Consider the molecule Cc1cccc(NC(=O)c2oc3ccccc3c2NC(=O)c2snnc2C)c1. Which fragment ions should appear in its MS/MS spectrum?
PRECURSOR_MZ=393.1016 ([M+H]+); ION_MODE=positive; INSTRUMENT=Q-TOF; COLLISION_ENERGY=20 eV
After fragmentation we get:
98.9903 6
108.0812 17 C7H10N+
134.0604 7 C8H8NO+
160.0395 3 C9H6NO2+
170.0605 4
186.0190 4 C10H4NO3+
198.0552 7
199.0631 19
204.0481 3
230.0272 24
232.0431 48
258.0222 33
286.0284 15 C13H8N3O3S+
293.0923 100 C17H13N2O3+
323.0854 4
365.0962 4
